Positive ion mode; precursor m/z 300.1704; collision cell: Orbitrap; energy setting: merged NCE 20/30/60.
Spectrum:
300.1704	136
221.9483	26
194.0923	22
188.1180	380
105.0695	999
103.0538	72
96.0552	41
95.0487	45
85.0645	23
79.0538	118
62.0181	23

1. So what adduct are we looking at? [M+H]+
2. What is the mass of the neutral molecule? 299.1634
3. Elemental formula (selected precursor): C17H22N3O2+
4. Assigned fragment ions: 188.1180 C11H14N3+, 105.0695 C8H9+, 79.0538 C6H7+
5. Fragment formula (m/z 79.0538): C6H7+
6. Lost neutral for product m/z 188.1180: C6H8O2
7. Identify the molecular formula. C17H21N3O2
8. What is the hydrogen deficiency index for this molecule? 9
9. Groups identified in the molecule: amide, benzene ring, pyrazole
10. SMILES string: Cc1cccc(Cn2nccc2NC(=O)C2CCOCC2)c1
